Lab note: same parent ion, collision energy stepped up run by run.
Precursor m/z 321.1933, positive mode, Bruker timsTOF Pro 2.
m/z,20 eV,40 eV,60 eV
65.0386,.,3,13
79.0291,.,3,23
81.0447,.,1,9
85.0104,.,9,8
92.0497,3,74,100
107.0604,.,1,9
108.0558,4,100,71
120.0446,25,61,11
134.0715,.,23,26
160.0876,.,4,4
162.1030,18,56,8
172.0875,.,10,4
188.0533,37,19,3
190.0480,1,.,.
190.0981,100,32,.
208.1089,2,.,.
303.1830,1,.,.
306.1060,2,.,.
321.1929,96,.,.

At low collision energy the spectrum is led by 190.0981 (C10H12N3O+); at high energy, 92.0497 (C6H6N+) takes over.
Give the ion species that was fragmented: [M+H]+
Peak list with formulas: 190.0981 C10H12N3O+; 172.0875 C10H10N3+; 162.1030 C9H12N3+; 134.0715 C7H8N3+; 120.0446 C7H6NO+; 108.0558 C5H6N3+; 92.0497 C6H6N+; 79.0291 C4H3N2+
Give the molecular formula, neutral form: C16H24N4O3
Inferred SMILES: C(=O)(O)C(CC(C)C)NC(=O)C1CCN(c2cnccn2)CC1
